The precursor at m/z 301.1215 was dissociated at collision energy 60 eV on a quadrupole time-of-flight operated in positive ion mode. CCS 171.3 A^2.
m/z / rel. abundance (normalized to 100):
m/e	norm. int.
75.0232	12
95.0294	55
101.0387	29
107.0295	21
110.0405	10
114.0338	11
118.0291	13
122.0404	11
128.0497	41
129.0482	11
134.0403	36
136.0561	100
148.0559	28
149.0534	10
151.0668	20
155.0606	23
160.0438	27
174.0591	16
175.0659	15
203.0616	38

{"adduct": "[M+H]+", "formula": "C14H13FN6O", "smiles": "Cc1c(C(=O)Nc2nncn2C)cnn1-c1ccccc1F"}
